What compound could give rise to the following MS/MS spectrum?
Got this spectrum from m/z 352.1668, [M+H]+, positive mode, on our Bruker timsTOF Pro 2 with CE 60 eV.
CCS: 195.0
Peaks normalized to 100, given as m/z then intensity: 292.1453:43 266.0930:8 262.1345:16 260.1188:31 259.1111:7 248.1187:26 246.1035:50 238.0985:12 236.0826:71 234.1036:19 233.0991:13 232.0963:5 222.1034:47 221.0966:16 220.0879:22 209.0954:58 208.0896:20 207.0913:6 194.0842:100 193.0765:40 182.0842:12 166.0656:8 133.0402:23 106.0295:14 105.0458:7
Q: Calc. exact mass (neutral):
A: 351.1583
Q: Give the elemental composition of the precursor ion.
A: C20H22N3O3+
Q: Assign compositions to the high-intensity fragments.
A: 292.1453 C18H18N3O+; 260.1188 C17H14N3+; 248.1187 C16H14N3+; 246.1035 C16H12N3+; 236.0826 C14H10N3O+; 222.1034 C14H12N3+; 194.0842 C13H10N2+; 193.0765 C13H9N2+
Q: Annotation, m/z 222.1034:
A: C14H12N3+
Q: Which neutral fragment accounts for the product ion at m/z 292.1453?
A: C2H4O2
Q: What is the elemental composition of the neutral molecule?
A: C20H21N3O3
Q: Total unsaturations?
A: 12
Q: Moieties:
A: amide, methoxy, benzene ring, imidazole
Q: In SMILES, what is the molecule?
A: COC(C(=O)Nc1ccc2[nH]c(-c3ccccc3)nc2c1)C1CCOC1
